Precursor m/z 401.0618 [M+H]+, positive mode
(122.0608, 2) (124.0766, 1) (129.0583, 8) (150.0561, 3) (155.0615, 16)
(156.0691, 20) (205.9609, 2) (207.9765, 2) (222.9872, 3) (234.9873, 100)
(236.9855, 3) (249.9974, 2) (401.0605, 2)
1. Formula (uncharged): C18H17BrN4O2
2. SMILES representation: O=C(NCc1cnn(-c2ccc(Br)cc2)c1)c1onc2c1CCCC2
3. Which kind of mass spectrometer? Bruker timsTOF Pro 2
4. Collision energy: 40 eV
5. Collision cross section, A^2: 198.3
